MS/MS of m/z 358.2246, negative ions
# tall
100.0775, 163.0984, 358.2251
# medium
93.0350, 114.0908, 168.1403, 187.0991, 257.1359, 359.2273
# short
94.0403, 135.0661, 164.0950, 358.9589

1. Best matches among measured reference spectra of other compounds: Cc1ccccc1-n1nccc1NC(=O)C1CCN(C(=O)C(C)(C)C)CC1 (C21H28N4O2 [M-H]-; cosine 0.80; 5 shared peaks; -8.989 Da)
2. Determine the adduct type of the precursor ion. [M-H]-
3. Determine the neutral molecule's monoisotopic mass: 359.2321
4. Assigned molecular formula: C19H29N5O2
5. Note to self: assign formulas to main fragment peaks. 187.0991 C10H11N4-, 168.1403 C10H18NO-, 163.0984 C8H11N4-, 100.0775 C5H10NO-, 93.0350 C6H5O-
6. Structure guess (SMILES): CC(C)(C)C(=O)N1CCC(C(=O)Nc2cncnc2N2CCCC2)CC1
7. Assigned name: 1-(2,2-dimethylpropanoyl)-N-[4-(pyrrolidin-1-yl)pyrimidin-5-yl]piperidine-4-carboxamide
8. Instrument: Bruker timsTOF Pro 2
9. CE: 40 eV
10. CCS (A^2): 207.4
